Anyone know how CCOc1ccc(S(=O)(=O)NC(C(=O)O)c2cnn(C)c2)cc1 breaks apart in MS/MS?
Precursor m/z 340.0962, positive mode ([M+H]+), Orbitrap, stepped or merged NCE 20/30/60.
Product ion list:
strong (>30%): 139.0500 [C6H7N2O2+] 96.0557 [C4H6N3+]
medium (5-30%): 340.0960 [C14H18N3O5S+] 185.0267 [C8H9O3S+] 111.0554 [C5H7N2O+] 110.0712 [C5H8N3+] 83.0604 [C4H7N2+] 69.0448 [C3H5N2+]
